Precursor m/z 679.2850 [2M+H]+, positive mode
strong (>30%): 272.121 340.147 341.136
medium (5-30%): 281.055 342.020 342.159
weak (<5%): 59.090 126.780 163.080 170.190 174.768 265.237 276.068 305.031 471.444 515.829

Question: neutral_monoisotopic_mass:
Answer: 339.1383
Question: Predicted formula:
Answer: C19H18FN3O2
Question: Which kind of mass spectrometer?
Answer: Bruker timsTOF Pro 2
Question: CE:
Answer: stepped 20/40/60 eV
Question: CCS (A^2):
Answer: 239.6
